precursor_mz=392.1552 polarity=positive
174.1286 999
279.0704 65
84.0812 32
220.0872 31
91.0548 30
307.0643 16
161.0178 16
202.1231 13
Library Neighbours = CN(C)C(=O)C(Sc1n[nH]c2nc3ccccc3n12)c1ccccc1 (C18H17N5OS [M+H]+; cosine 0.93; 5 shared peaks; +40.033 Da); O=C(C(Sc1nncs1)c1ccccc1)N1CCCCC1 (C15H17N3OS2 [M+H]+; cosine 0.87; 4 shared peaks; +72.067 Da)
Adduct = [M+H]+
Candidate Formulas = C11H26ClN5O8 (+2.4 ppm), C21H21N5OS (+3.2 ppm), C13H25N7O3S2 (+4.8 ppm); 111 CHNOPSFCl formulas within 10 ppm
Formula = C21H21N5OS
Diagnostic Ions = 91.0548 = benzyl/tropylium, 84.0812 = tetrahydropyridinium (piperidine type)
Groups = amide, thioether, benzene ring, piperidine, imidazole
Smiles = O=C(C(Sc1nnc2[nH]c3ccccc3n12)c1ccccc1)N1CCCCC1
Instrument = Bruker timsTOF Pro 2
Collision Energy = 40 eV
Ccs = 188.8
